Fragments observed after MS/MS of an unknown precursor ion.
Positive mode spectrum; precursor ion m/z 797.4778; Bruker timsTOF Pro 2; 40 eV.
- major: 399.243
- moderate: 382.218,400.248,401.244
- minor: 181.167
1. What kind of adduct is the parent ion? [2M+H]+
2. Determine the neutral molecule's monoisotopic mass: 398.2352
3. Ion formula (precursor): C38H69N8O6S2+
4. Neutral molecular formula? C19H34N4O3S
5. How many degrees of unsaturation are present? 5
6. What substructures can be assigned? primary amine, sulfonamide, urea, piperidine
7. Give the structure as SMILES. CS(=O)(=O)N1CCC(CNC(=O)NCC2(N)C3CC4CC(C3)CC2C4)CC1
